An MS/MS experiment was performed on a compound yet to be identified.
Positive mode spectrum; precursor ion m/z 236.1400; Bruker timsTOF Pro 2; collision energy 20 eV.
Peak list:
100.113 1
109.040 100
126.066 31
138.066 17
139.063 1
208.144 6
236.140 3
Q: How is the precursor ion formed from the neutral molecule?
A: [M+H-H2O]+
Q: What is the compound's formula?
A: C12H19N3O3
Q: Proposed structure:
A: n1[nH]c(C)cc1C(=O)NCC(CC)(CC)C(=O)O
